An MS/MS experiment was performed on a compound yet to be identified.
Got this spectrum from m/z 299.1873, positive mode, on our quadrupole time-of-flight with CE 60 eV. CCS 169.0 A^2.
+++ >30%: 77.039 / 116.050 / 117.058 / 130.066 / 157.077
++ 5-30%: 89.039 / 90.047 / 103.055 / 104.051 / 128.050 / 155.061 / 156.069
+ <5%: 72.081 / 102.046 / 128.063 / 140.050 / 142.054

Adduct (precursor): [M+H]+
Proposed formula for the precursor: C17H23N4O+
Peak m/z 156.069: C10H8N2+
Diagnostic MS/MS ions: 77.039 = phenyl
Proposed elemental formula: C17H22N4O
Anyone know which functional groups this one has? lactam, tertiary amine, benzene ring, pyrazole
Identify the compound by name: 1-ethyl-4-[(1-phenyl-1H-pyrazol-3-yl)methyl]-1,4-diazepan-2-one
Give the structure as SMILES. CCN1CCCN(Cc2ccn(-c3ccccc3)n2)CC1=O
